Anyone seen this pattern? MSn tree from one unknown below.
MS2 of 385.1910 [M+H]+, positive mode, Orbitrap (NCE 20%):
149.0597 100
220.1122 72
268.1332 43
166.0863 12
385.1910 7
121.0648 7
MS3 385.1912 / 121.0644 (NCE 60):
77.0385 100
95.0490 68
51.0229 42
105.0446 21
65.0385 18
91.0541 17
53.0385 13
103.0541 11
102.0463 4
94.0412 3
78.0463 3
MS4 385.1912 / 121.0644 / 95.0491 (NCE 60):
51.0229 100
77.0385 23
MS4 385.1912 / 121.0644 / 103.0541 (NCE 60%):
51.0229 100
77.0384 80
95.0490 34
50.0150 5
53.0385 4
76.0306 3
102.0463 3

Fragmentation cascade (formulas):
C25H25N2O2+, minus C17H16N2O gives C8H9O+, minus C2H2 gives C6H7O+
C25H25N2O2+, minus C17H16N2O gives C8H9O+, minus H2O gives C8H7+
FORMULA	C25H24N2O2
SMILES	c1ccc2c(C(CNC(=O)c3ccccc3OCC)c3ccccc3)c[nH]c2c1
NAME	2-ethoxy-N-[2-(1H-indol-3-yl)-2-phenylethyl]benzamide
